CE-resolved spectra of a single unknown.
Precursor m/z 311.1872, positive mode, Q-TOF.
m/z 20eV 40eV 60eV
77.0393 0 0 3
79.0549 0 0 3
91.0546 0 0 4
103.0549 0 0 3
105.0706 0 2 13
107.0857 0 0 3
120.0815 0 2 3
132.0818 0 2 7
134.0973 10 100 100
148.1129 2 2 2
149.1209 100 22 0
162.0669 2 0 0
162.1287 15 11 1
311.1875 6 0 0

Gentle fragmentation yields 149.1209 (C10H15N+) as the main ion, while stronger fragmentation makes 134.0973 (C9H12N+) the main ion.
adduct	[M+H]+
formula	C18H22N4O
name	N-ethyl-2,4-dimethyl-N-{[3-(1-methyl-1H-pyrazol-4-yl)-1,2-oxazol-5-yl]methyl}aniline
smiles	CCN(Cc1cc(-c2cnn(C)c2)no1)c1ccc(C)cc1C
